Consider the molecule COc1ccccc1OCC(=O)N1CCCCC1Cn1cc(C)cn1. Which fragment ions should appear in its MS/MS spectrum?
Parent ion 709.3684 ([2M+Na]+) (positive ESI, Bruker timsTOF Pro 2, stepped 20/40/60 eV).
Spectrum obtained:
STRONG (30-100%): 366.179. MEDIUM (5-30%): 200.116. WEAK (0-5%): 202.131.
CCS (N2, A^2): 263.3
